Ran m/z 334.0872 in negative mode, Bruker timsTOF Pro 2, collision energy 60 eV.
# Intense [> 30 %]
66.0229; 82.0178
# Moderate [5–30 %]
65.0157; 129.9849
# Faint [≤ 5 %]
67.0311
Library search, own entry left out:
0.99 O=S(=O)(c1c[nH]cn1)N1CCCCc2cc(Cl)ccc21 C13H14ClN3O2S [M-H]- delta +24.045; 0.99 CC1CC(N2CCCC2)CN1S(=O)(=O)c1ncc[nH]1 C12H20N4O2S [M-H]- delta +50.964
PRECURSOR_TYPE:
[M-H]-
MolecularFormula:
C15H17N3O4S
Precursor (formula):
C15H16N3O4S-
Determine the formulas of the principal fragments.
129.9849 C3H2N2O2S-; 67.0311 C3H3N2-; 66.0229 C3H2N2-; 65.0157 C3HN2-
Molecular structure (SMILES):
O=C(O)CCC1Cc2ccccc2N(S(=O)(=O)c2c[nH]cn2)C1
